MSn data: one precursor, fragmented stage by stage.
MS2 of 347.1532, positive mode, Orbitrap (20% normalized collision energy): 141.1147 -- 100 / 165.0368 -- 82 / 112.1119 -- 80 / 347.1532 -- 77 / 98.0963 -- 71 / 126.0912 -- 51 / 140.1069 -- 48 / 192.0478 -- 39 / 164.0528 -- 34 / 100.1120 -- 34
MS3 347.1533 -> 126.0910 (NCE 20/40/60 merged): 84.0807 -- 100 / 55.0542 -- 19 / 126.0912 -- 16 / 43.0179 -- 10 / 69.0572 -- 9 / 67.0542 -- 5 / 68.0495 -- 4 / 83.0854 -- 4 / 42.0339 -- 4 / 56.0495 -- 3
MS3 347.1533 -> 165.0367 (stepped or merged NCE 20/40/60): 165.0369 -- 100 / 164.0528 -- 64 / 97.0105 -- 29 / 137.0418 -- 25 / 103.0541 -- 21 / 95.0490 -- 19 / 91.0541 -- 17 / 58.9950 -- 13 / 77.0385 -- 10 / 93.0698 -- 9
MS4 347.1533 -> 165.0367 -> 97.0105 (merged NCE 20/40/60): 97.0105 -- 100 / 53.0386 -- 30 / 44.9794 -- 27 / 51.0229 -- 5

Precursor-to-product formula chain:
C17H23N4O2S+ -(C10H11N3OS)-> C7H12NO+
What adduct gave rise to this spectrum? [M+H]+
Neutral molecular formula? C17H22N4O2S
Connectivity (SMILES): CC1CCN(C(=O)Cn2nnc3sc4c(c3c2=O)CCCC4)CC1
